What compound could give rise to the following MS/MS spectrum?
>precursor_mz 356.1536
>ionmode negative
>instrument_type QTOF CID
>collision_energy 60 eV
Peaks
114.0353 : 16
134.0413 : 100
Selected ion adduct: [M-H]-
Write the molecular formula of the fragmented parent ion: C18H19FN5O2-
Write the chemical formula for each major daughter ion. 134.0413 C8H5FN-, 114.0353 C8H4N-
Fragment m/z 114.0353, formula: C8H4N-
Fragment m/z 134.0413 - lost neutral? C10H14N4O2
Based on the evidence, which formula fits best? C18H20FN5O2
Count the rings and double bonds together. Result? 11
Which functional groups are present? amide; alcohol; benzene ring; indole; aryl fluoride
Tentative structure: Cn1cnnc1C1CC(O)C(CNC(=O)c2cc3cc(F)ccc3[nH]2)C1
